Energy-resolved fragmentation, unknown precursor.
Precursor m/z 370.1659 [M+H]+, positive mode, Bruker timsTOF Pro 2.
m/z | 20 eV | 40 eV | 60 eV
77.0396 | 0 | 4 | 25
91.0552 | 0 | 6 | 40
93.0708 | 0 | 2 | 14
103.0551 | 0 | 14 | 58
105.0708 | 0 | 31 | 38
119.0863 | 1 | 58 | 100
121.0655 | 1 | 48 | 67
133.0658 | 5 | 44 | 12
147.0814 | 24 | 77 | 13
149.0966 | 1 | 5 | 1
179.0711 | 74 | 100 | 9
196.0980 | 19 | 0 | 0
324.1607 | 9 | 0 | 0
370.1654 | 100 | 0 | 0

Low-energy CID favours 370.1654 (C21H24NO5+), whereas high-energy CID favours 119.0863 (C9H11+).
{"fragments": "196.0980 C10H14NO3+, 179.0711 C10H11O3+, 147.0814 C10H11O+, 133.0658 C9H9O+, 121.0655 C8H9O+, 119.0863 C9H11+, 105.0708 C8H9+, 103.0551 C8H7+", "formula": "C21H23NO5", "smiles": "Cc1cc2c(cc1C)OC(C(=O)NCCc1ccc(OCC(=O)O)cc1)C2"}
